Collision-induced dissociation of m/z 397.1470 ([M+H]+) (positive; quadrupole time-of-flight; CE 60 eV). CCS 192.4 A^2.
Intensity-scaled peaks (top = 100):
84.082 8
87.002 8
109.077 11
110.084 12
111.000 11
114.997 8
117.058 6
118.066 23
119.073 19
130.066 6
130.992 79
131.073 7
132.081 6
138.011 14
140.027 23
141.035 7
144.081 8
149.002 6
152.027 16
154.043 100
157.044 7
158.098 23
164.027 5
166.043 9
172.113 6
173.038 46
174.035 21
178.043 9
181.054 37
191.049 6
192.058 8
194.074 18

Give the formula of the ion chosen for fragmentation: C18H26ClN4O2S+
Annotated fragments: 181.054 C7H9N4S+; 154.043 C6H8N3S+; 140.027 C5H6N3S+; 130.992 C3H3N2O2S+; 118.066 C8H8N+
Proposed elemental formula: C18H25ClN4O2S
List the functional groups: aniline nitrogen; sulfonamide; benzene ring; piperazine; imidazole; aryl chloride
Predicted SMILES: CC(C)n1cnc(S(=O)(=O)N2CCN(c3ccc(Cl)cc3)CC2(C)C)c1
Which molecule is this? 4-(4-chlorophenyl)-2,2-dimethyl-1-{[1-(propan-2-yl)-1H-imidazol-4-yl]sulfonyl}piperazine
